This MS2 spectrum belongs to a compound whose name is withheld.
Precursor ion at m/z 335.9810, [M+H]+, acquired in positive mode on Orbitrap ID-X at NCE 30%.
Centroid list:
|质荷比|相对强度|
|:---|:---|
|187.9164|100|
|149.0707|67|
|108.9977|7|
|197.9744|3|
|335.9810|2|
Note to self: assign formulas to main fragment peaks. 187.9164 C5H3BrNS+; 149.0707 C8H9N2O+; 108.9977 C5H3NS+. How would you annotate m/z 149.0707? C8H9N2O+. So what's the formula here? C13H10BrN3OS. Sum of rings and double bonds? 10. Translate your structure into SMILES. Cc1cc(C)n(N=Cc2ccc(Br)s2)c(=O)c1C#N.
